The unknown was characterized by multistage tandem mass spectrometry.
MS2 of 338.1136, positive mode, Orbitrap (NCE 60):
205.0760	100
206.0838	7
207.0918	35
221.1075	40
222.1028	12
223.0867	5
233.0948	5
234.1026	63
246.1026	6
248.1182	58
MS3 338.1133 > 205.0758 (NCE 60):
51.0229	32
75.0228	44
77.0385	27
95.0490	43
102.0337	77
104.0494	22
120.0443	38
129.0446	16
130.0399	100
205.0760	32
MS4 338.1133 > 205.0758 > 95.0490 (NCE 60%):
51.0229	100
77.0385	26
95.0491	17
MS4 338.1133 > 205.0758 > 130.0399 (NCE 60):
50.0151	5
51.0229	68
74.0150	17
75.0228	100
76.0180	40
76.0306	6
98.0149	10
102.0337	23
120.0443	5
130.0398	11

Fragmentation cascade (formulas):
C18H16N3O4+ -(C4H7NO4)-> C14H9N2+
{"adduct": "[M+H]+", "formula": "C18H15N3O4", "smiles": "O=C(O)CC(Nc1nc(-c2ccccc2)nc2ccccc12)C(=O)O"}
